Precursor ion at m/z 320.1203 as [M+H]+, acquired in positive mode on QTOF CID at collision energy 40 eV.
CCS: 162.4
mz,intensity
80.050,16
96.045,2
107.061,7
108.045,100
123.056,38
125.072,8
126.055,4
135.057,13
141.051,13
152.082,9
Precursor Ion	C16H16F2N3O2+
Fragments	141.051 C8H7F2+; 108.045 C6H6NO+
Formula	C16H15F2N3O2
Smiles	O=C(CCc1cccc(F)c1F)N1CCc2nc[nH]c(=O)c2C1
